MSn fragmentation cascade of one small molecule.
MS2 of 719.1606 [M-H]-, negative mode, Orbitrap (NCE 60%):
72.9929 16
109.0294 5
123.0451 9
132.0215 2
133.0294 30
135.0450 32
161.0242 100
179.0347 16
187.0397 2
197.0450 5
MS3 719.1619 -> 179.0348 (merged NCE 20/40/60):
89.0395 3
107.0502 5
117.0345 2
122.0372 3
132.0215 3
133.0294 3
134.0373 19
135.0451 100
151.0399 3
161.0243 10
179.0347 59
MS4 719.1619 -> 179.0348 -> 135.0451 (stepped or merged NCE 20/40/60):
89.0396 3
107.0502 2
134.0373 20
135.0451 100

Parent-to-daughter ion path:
C36H31O16- -(C27H24O12)-> C9H7O4- -(CO2)-> C8H7O2-
1. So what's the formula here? C36H32O16
2. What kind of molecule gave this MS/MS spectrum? Lignans, neolignans and related compounds / Cyclobutane lignans
3. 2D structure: O=C(O)C(Cc1ccc(O)c(O)c1)OC(=O)C1C(C(=O)OC(Cc2ccc(O)c(O)c2)C(=O)O)C(c2ccc(O)c(O)c2)C1c1ccc(O)c(O)c1
4. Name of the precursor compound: Sagerinic acid
5. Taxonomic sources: Salvia officinalis
